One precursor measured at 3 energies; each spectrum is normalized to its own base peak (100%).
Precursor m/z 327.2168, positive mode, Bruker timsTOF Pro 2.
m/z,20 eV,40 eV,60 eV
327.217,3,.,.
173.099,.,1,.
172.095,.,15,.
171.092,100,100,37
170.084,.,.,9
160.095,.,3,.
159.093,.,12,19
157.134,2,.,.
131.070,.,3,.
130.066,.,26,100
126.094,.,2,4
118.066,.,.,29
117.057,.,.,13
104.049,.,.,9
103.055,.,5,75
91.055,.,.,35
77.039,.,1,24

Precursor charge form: [M+H]+. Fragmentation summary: 171.092 C11H11N2+, 159.093 C10H11N2+, 91.055 C7H7+, 77.039 C6H5+. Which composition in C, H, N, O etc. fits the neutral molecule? C19H26N4O. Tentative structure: Cc1ncc(CNCC2CN3CCCC3CO2)n1-c1ccccc1.
